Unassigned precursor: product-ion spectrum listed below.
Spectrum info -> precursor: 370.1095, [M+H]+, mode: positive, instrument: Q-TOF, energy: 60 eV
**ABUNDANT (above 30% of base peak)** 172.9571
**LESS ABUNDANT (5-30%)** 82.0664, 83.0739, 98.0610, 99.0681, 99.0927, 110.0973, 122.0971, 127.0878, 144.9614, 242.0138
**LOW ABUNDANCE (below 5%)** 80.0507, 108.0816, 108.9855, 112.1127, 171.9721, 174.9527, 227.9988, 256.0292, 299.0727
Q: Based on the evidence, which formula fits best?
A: C17H21Cl2N3O2
Q: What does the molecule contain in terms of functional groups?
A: amide; lactam; tertiary amine; benzene ring; piperidine; aryl chloride
Q: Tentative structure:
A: CN1CCC(N2CCC(NC(=O)c3cc(Cl)cc(Cl)c3)CC2)C1=O
